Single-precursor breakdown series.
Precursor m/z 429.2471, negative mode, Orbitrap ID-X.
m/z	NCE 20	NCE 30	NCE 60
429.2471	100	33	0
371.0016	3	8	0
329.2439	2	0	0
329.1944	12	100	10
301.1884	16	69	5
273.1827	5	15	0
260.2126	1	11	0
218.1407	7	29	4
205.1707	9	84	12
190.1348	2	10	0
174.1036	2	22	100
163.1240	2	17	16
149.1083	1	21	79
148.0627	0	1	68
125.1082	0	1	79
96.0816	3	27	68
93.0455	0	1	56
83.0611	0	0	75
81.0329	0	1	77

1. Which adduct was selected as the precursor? [M-H]-
2. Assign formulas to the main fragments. 329.1944 C14H21N10-; 273.1827 C14H21N6-; 93.0455 C5H5N2-; 81.0329 C3H3N3-
3. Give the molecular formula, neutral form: C19H30N10O2
4. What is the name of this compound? BTTAA
5. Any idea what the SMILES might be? C(C(=O)O)n1cc(CN(Cc2cn(C(C)(C)C)nn2)Cc2cn(C(C)(C)C)nn2)nn1
